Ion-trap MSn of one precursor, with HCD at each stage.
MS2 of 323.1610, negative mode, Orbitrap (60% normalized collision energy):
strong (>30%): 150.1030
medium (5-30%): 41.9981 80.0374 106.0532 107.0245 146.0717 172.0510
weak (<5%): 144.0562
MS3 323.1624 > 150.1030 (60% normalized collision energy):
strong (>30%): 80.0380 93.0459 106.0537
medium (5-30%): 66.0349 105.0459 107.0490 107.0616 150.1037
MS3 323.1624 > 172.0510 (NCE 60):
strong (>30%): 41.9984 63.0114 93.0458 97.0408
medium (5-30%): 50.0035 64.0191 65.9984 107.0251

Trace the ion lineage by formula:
C17H19N6O- -(C9H7N3O)-> C8H12N3-
C17H19N6O- -(C8H13N3)-> C9H6N3O-
- What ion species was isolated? [M-H]-
- What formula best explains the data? C17H20N6O
- Structure, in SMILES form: c1(C2CCCN(C(=O)Nc3cc(C)c4nccn4c3)C2)cn[nH]c1
